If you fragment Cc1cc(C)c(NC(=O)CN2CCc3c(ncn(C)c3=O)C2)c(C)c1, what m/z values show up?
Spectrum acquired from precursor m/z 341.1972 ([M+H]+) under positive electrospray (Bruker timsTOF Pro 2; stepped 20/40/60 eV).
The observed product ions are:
strong (>30%): 178.0982 [C9H12N3O+]
medium (5-30%): 92.0498 149.0713 [C8H9N2O+] 341.1979 [C19H25N4O2+]
weak (<5%): 65.0386 80.0496 [C5H6N+] 108.0446 [C6H6NO+] 121.0768 [C7H9N2+] 137.0714 [C7H9N2O+] 151.0857 [C8H11N2O+]
